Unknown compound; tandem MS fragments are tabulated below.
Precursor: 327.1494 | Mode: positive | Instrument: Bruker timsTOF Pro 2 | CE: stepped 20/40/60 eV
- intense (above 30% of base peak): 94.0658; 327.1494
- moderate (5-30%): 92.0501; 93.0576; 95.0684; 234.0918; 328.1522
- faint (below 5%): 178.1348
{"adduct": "[M+H]+", "formula": "C14H22N4O3S", "name": "N-(2-oxo-2-{4-[(pyridin-3-yl)methyl]piperazin-1-yl}ethyl)ethane-1-sulfonamide", "smiles": "CCS(=O)(=O)NCC(=O)N1CCN(Cc2cccnc2)CC1"}
